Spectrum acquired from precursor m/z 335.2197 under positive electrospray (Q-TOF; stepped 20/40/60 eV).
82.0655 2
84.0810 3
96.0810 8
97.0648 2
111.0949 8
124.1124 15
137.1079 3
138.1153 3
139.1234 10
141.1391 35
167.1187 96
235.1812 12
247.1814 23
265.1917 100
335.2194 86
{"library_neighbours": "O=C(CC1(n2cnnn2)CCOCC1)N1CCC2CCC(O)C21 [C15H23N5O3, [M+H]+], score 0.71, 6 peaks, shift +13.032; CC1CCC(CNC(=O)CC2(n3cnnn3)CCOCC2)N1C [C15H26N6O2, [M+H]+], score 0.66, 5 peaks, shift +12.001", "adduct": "[M+H]+", "formula": "C16H26N6O2", "precursor_ion": "C16H27N6O2+", "smiles": "CC1CN2CCCC2CN1C(=O)CC1(n2cnnn2)CCOCC1"}
